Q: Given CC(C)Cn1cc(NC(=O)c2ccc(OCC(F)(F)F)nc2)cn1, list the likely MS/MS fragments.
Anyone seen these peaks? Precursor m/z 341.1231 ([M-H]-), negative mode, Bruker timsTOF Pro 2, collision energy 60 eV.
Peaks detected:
68.9956 <86>, 76.0192 <81>, 78.9990 <7>, 93.0217 <56>, 99.0062 <73>, 107.0133 <9>, 108.0210 <25>, 119.0253 <21>, 147.0196 <37>, 157.0266 <9>, 160.0276 <15>, 173.0237 <8>, 173.0359 <15>, 174.0307 <14>, 176.0326 <15>, 186.0307 <39>, 201.0422 <100>, 213.0418 <24>, 229.1094 <28>, 257.1045 <24>
CCS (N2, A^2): 186.7
